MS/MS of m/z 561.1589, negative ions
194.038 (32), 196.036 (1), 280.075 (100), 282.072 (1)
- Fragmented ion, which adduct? [2M-H]-
- Give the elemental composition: C14H16ClNO3
- Determine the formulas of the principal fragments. 280.075 C14H15ClNO3-, 194.038 C10H9ClNO-
- Annotated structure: CC(CNC(=O)C1CC1c1ccccc1Cl)C(=O)O
- MS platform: Bruker timsTOF Pro 2
- Collision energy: 40 eV
- Collision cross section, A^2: 215.3
